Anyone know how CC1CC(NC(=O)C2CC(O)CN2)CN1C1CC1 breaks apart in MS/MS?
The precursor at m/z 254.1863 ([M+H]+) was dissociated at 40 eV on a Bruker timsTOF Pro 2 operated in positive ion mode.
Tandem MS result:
strong (>30%): 124.1126 [C8H14N+] 86.0603 [C4H8NO+]
medium (5-30%): 254.1869 [C13H24N3O2+] 169.1341 [C9H17N2O+] 141.1395 [C8H17N2+] 126.0918 [C7H12NO+] 108.0813 [C7H10N+] 84.0814 [C5H10N+] 82.0653 [C5H8N+] 68.0498 [C4H6N+]
weak (<5%): 151.1237 [C9H15N2+] 122.0971 [C8H12N+] 99.0924 [C5H11N2+] 94.0656 [C6H8N+] 81.0702 [C6H9+] 80.0497 [C5H6N+]
CCS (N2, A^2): 157.0
